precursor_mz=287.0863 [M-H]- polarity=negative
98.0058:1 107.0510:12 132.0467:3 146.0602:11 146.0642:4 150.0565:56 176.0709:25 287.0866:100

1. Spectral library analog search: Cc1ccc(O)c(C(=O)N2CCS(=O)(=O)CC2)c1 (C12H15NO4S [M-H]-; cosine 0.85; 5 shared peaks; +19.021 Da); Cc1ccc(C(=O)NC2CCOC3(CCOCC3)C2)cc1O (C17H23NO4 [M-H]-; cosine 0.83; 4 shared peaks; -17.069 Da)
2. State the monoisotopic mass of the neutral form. 288.0932
3. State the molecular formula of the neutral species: C15H16N2O2S
4. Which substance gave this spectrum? 3-(hydroxymethyl)-N-[(6S)-4,5,6,7-tetrahydro-1,3-benzothiazol-6-yl]benzamide
5. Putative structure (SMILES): O=C(NC1CCc2ncsc2C1)c1cccc(CO)c1
6. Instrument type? Bruker timsTOF Pro 2
7. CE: 20/40/60 eV combined
8. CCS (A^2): 173.1
